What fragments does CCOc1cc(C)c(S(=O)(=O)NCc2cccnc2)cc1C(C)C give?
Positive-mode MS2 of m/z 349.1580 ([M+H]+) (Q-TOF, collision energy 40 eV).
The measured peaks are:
79.0424   33%
80.0498   11%
92.0503   8%
107.0609   100%
121.1014   5%
135.0815   11%
149.0965   21%
163.1121   26%
171.0225   5%
199.0428   5%
292.0890   8%
305.0962   13%
307.1122   31%
319.1111   5%
321.1269   6%
349.1592   29%
CCS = 190.9
